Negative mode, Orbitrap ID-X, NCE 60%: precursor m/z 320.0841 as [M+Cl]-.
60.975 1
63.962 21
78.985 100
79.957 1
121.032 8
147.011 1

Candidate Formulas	C12H19N3O3S (0.0 ppm), C10H21FNO5P (+2.0 ppm), C12H17ClFN5 (-3.3 ppm); 14 CHNOPSFCl formulas within 5 ppm
Formula	C12H19N3O3S
Smiles	CC(C)S(=O)(=O)CC(=O)Nc1c2c(nn1C)CCC2
